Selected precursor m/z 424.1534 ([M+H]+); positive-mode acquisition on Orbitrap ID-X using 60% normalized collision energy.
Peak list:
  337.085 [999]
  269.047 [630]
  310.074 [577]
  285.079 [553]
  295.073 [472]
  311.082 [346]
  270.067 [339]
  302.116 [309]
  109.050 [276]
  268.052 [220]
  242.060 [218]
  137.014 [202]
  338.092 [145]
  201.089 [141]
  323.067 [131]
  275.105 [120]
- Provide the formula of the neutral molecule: C22H22ClN5O2
- Resolved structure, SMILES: CCNC(=O)CC1N=C(c2ccc(Cl)cc2)c2cc(OC)ccc2-n2c(C)nnc21
